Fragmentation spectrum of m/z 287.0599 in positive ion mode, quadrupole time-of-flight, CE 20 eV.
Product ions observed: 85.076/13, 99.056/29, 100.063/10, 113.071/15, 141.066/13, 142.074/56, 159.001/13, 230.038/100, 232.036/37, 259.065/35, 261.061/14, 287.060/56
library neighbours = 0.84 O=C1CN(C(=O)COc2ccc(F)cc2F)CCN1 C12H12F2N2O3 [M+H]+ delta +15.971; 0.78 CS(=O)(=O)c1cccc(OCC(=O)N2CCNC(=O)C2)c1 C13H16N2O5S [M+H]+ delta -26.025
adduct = [M+H]+
neutral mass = 286.0520
formula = C12H12ClFN2O3
fragments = 259.065 C11H13ClFN2O2+, 230.038 C10H10ClFNO2+, 159.001 C7H5ClFO+, 142.074 C6H10N2O2+, 113.071 C5H9N2O+, 100.063 C4H8N2O+, 99.056 C4H7N2O+, 85.076 C4H9N2+
groups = amide, lactam, benzene ring, piperazine, aryl fluoride, aryl chloride
name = 4-[2-(2-chloro-4-fluorophenoxy)acetyl]piperazin-2-one
smiles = O=C1CN(C(=O)COc2ccc(F)cc2Cl)CCN1
